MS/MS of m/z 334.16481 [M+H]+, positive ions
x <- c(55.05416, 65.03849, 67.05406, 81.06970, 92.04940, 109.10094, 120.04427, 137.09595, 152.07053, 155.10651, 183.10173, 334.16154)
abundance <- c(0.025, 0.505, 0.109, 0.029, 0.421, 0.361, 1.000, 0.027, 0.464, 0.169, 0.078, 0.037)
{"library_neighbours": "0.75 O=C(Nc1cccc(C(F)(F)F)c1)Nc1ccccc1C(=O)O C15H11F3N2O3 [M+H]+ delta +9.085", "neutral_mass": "333.1576", "formula": "C18H23NO5", "fragments": "183.10173 C10H15O3+, 155.10651 C9H15O2+, 152.07053 C8H10NO2+, 120.04427 C7H6NO+, 109.10094 C8H13+, 92.04940 C6H6N+, 67.05406 C5H7+, 65.03849 C5H5+", "smiles": "COC(=O)c1ccccc1NC(=O)C1CCC(C)(C(=O)O)C1(C)C", "instrument": "Orbitrap ID-X, MSn scans merged into one pseudo-MS2", "collision_energy": "NCE 15/20/40/60 merged"}
